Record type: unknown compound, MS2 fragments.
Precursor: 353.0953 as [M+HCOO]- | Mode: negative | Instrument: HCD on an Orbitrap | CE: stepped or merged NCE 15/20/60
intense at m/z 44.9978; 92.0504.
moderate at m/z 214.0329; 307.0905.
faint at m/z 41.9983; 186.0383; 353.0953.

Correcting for [M+HCOO]-, the parent compound comes out at 353.0953 - 44.9982 = 308.0971 Da.
29 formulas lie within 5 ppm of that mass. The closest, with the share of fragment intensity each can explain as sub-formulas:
C12H19Cl2FN4 +0.1 ppm, 100%
C9H16N4O8 +0.9 ppm, 100%
C11H13FN8S +1.0 ppm, 100%
C10H12N8O4 -3.4 ppm, 100%
C18H16N2OS -4.0 ppm, 100%
Equal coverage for C18H16N2OS and C9H16N4O8 in the MS/MS; the formula we report is C18H16N2OS (-4.0 ppm, RDBE 12).
Given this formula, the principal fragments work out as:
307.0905 C18H15N2OS-, loss of formic acid from the adduct (CH2O2)
214.0329 C12H8NOS-, loss of C7H9NO2
92.0504 C6H6N-, loss of C13H11NO3S
Fragment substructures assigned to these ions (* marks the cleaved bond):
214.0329 *C(=O)NCc1ccccc1-c1ccsc1
92.0504 *Nc1ccccc1
Conclusion: 1-phenyl-3-(2-(thiophen-3-yl)benzyl)urea, C18H16N2OS, O=C(NCc1ccccc1-c1ccsc1)Nc1ccccc1.
